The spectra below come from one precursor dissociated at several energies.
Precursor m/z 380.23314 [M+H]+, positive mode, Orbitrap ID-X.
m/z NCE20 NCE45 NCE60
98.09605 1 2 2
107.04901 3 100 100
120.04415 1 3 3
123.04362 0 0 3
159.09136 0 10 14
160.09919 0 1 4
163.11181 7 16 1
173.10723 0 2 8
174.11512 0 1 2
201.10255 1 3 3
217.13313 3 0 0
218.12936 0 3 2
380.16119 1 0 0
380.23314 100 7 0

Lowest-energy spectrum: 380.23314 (C23H30N3O2+) on top. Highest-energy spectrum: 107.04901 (C7H7O+) on top.
- Assign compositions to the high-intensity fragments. 163.11181 C11H15O+; 159.09136 C10H11N2+; 107.04901 C7H7O+
- State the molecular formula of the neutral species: C23H29N3O2
- Report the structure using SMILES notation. CCCCOc1ccc(CNC(=O)CCc2ccc3nc(CC)[nH]c3c2)cc1
- Compound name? N-[(4-BUTOXYPHENYL)METHYL]-3-(2-ETHYL-1H-1,3-BENZODIAZOL-5-YL)PROPANAMIDE
